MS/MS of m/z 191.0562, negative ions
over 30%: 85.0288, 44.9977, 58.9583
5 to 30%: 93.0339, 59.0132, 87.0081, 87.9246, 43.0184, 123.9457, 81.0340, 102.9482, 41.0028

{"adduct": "[M-H]-", "neutral_mass": "192.0634", "formula": "C7H12O6", "diagnostic_ions": "59.0132 = acetate or sugar cross-ring ion", "name": "quinic acid", "smiles": "O=C(O)C1(O)CC(O)C(O)C(O)C1", "reported_from": "Vicia faba, Vaccinium macrocarpon, Punica granatum, Prunus persica and 8 more", "instrument": "Orbitrap ID-X", "collision_energy": "60% (normalized)"}
